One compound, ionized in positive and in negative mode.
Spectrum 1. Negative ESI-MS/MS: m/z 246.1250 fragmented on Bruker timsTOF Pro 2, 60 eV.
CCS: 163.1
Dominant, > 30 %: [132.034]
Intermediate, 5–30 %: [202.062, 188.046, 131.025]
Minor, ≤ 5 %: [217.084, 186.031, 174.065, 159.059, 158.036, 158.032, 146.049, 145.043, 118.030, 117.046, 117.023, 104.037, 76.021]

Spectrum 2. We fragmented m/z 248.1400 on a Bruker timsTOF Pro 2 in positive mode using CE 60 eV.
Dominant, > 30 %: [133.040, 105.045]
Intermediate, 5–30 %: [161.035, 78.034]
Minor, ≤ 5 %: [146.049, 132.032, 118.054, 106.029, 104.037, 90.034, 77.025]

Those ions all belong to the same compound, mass 247.1323 from 246.1250 as [M-H]-; 247.1327 from 248.1400 as [M+H]+.
Question: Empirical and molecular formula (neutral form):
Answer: C13H17N3O2
Question: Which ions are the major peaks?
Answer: from the [M+H]+ precursor, 161.035 C8H5N2O2+; 133.040 C7H5N2O+; 105.045 C6H5N2+
Question: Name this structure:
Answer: 2-ethoxy-N-ethyl-N-methyl-1H-1,3-benzodiazole-5-carboxamide
Question: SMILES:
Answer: CCOc1nc2cc(C(=O)N(C)CC)ccc2[nH]1
